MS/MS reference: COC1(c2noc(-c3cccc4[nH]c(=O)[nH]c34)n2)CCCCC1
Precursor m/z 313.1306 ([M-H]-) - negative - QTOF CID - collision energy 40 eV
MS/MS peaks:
281.104, 5%
253.072, 5%
200.034, 100%
183.032, 4%
174.030, 2%
159.019, 3%
157.028, 64%
132.034, 25%
129.033, 11%
